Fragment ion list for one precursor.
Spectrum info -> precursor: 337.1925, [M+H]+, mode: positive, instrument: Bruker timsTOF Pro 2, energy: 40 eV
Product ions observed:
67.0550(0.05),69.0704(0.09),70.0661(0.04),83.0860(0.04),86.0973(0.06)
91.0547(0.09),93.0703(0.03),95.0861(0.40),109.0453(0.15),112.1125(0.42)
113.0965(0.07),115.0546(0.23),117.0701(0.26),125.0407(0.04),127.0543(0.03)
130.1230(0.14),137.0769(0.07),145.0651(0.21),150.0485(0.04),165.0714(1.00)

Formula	C18H25FN2O3
Smiles	C1CC1Oc1cccc(CNC(=O)NCC2CC(C)OC2C)c1F
